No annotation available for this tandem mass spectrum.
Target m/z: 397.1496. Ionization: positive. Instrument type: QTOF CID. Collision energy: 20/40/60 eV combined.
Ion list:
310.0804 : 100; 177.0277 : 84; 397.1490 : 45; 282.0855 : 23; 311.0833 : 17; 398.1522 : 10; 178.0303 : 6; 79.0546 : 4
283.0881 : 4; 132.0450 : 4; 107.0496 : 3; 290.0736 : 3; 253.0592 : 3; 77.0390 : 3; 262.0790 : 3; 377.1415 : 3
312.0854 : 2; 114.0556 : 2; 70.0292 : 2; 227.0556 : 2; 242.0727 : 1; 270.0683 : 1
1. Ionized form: [M+H]+
2. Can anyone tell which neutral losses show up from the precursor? C4H9NO (morpholine) to 310.0804
3. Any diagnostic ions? 77.0390 = phenyl
4. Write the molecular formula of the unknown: C18H19F3N4O3
5. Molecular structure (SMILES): Cc1ccc(NC(=O)c2cnn(C)c2C(F)(F)F)cc1C(=O)N1CCOCC1
6. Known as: 1-methyl-N-[4-methyl-3-(morpholine-4-carbonyl)phenyl]-5-(trifluoromethyl)-1H-pyrazole-4-carboxamide
